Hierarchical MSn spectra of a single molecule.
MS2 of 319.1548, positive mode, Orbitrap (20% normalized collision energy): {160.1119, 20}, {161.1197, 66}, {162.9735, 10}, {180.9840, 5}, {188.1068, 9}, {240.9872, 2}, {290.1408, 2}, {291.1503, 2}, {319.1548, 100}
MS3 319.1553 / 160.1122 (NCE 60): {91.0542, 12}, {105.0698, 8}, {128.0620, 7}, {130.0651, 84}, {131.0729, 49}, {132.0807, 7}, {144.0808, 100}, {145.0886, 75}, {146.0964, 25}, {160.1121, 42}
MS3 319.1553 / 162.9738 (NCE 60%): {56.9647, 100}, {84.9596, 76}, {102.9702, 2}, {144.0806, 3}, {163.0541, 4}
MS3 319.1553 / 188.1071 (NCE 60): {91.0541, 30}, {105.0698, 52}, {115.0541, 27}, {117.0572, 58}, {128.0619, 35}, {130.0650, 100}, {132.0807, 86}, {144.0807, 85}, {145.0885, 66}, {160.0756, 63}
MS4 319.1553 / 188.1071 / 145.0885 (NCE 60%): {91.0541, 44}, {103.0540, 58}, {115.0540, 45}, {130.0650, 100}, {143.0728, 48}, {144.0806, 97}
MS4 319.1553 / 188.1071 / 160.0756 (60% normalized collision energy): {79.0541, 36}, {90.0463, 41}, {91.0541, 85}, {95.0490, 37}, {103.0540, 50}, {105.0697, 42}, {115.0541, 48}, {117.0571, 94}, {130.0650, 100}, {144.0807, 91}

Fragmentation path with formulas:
C19H19N4O+, minus C8H5N3O gives C11H14N+
C19H19N4O+, minus C7H5N3 gives C12H14NO+, minus C2H3O gives C10H11N+
C19H19N4O+, minus C7H5N3 gives C12H14NO+, minus C2H4 gives C10H10NO+
Which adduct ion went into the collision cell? [M+H]+. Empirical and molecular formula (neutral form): C19H18N4O. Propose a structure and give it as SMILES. Cc1cc(C)c2c(c1)CCCN2C(=O)c1nnc2ccccc2n1.
